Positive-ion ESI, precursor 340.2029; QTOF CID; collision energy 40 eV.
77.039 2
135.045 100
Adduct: [M+H]+. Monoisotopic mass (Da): 339.1947. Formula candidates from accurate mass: C20H25N3O2 (+2.8 ppm), C10H23F2N9O2 (+4.0 ppm), C13H30FN5S2 (+8.7 ppm), C13H30N3O5P (+9.8 ppm); 29 CHNOPSFCl formulas within 10 ppm. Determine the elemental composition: C20H25N3O2. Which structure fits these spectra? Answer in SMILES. COc1ccccc1C(=O)Nc1ccc(CN2CCN(C)CC2)cc1.
